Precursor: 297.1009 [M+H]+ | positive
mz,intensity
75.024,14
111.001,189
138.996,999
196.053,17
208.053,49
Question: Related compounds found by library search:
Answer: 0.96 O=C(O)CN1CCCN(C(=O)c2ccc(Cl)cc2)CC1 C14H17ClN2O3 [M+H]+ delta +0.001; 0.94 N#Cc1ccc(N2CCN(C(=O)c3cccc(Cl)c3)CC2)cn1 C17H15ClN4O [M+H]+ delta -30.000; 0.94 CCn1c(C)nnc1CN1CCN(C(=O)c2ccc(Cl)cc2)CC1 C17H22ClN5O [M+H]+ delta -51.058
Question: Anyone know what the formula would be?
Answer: C14H17ClN2O3
Question: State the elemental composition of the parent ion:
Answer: C14H18ClN2O3+
Question: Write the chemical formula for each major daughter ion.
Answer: 208.053 C11H11ClNO+, 138.996 C7H4ClO+, 111.001 C6H4Cl+
Question: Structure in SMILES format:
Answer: O=C(O)CN1CCCN(C(=O)c2ccccc2Cl)CC1
Question: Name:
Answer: 2-[4-(2-chlorobenzoyl)-1,4-diazepan-1-yl]acetic acid
Question: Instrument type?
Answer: Bruker timsTOF Pro 2
Question: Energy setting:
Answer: 40 eV
Question: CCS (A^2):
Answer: 164.1
